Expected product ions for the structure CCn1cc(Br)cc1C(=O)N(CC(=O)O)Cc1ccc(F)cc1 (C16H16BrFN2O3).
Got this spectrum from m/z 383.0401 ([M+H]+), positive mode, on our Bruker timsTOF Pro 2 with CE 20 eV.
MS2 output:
m/z;height;ion
109.045;0.43;C7H6F+
199.971;1.00;C7H7BrNO+
203.111;0.02;
282.029;0.37;
308.009;0.07;C14H12BrFNO+
CCS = 178.5
